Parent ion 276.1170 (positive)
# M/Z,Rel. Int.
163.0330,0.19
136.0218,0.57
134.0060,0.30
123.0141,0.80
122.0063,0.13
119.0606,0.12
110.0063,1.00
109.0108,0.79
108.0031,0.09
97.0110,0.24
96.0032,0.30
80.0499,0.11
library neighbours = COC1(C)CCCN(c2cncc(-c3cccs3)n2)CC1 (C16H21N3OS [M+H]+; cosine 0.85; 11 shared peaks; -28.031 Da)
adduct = [M+H]+
candidate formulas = C8H16F3N3O4 (+1.6 ppm), C14H17N3OS (+1.8 ppm), C12H19FNO3P (+3.9 ppm), C14H14FN3O2 (+9.9 ppm); 26 CHNOPSFCl formulas within 10 ppm
formula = C14H17N3OS
smiles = COC1CCN(c2cncc(-c3cccs3)n2)CC1
instrument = Bruker timsTOF Pro 2
collision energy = 60 eV
ccs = 166.7
